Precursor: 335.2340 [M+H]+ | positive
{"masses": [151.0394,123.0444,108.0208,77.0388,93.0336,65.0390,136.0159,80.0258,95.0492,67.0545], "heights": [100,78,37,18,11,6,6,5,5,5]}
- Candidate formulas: C16H31FN2O4 (-0.2 ppm), C19H30N2O3 (+3.2 ppm), C14H31ClN6O (+5.8 ppm); 16 CHNOPSFCl formulas within 10 ppm
- Determine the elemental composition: C19H30N2O3
- For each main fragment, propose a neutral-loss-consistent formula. 151.0394 C8H7O3+; 123.0444 C7H7O2+; 93.0336 C6H5O+; 77.0388 C6H5+; 65.0390 C5H5+
- SMILES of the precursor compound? COc1cc(C(=O)N2CCCC(C(C)N)C2)ccc1OCC(C)C
- Which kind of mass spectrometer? Bruker timsTOF Pro 2
- CE: 60 eV
- Collision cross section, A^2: 192.4
